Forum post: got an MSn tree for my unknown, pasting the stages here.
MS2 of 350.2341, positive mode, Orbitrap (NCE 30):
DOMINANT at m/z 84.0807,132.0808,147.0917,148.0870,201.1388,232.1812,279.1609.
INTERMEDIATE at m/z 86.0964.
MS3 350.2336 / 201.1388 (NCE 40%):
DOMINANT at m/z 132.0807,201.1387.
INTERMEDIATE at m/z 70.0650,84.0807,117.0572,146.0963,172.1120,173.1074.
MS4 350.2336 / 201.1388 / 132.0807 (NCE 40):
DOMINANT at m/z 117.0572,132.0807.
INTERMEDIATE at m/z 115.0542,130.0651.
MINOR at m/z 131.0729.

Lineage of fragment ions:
C21H28N5+, minus C8H11N3 gives C13H17N2+, minus C4H7N gives C9H10N+
1. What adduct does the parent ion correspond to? [M+H]+
2. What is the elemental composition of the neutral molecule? C21H27N5
3. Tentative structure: c1ccc2nc(CN(CCCCN)C3CCCc4cccnc43)[nH]c2c1
